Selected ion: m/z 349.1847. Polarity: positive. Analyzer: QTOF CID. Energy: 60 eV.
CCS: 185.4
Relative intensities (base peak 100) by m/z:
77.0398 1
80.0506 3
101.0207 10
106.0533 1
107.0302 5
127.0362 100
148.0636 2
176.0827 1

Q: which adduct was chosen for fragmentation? [M+H]+. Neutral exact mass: 348.1762. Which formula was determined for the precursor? C18H23F2N4O+. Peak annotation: 127.0362 C7H5F2+. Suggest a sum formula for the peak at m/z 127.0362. C7H5F2+. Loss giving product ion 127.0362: C11H18N4O. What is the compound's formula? C18H22F2N4O. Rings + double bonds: 9. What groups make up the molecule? amide; tertiary amine; aniline nitrogen; benzene ring; pyridine; aryl fluoride. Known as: N-[(3,4-difluorophenyl)methyl]-N-[2-(dimethylamino)ethyl]-2-(methylamino)pyridine-4-carboxamide. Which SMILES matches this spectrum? Fc1ccc(CN(CCN(C)C)C(=O)c2ccnc(NC)c2)cc1F.
